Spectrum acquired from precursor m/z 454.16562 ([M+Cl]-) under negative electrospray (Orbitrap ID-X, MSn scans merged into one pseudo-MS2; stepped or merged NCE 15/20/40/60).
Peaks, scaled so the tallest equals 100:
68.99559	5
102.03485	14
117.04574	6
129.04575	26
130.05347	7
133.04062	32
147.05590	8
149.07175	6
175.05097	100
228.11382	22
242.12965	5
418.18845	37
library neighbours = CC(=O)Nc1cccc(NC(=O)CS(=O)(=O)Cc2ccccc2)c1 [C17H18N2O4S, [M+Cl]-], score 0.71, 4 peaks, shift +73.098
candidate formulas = C23H25N5O3 (+1.1 ppm), C18H34ClN5S2 (+4.3 ppm), C14H30N9O2PS (-4.4 ppm); 53 CHNOPSFCl formulas within 5 ppm
formula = C23H25N5O3
fragments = 418.18845 C23H24N5O3-; 175.05097 C9H7N2O2-; 133.04062 C7H5N2O-
groups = amide; benzene ring; piperidine; pyrazole
smiles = c1cc(NC(C)=O)ccc1NC(=O)Cn1nc(C(=O)N2CCCCC2)c2ccccc21
name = N-(4-ACETAMIDOPHENYL)-2-[3-(PIPERIDINE-1-CARBONYL)-1H-INDAZOL-1-YL]ACETAMIDE
